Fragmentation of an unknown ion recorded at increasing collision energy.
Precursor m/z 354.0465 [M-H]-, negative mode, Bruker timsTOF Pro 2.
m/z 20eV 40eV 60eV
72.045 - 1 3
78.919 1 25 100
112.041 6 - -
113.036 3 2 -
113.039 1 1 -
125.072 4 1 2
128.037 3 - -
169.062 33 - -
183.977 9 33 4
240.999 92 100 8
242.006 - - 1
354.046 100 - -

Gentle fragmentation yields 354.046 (C14H17BrN3O3-) as the main ion, while stronger fragmentation makes 78.919 (Br-) the main ion.
Annotate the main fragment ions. 240.999 C9H10BrN2O-, 183.977 C7H7BrN-, 169.062 C7H9N2O3-, 78.919 Br-
MolecularFormula: C14H18BrN3O3
Annotation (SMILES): CCC(=O)NCC(=O)NCC(=O)Nc1ccc(Br)c(C)c1
